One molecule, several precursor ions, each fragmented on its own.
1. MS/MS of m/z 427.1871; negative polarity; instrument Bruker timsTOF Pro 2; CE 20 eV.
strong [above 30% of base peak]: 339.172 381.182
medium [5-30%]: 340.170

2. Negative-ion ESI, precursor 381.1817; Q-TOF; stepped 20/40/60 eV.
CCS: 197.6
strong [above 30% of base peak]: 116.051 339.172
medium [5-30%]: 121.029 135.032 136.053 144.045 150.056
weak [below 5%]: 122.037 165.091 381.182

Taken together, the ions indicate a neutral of 382.1889 from 427.1871 as [M+HCOO]-; 382.1890 from 381.1817 as [M-H]-.
FORMULA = C22H26N2O4
FRAGMENTS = from the [M-H]- precursor, 339.172 C20H23N2O3-; 150.056 C8H8NO2-; 136.053 C8H8O2-; 121.029 C7H5O2-; 116.051 C8H6N-
SMILES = COc1cc(CNC(=O)C2Cc3ccccc3N2C(C)=O)ccc1OC(C)C
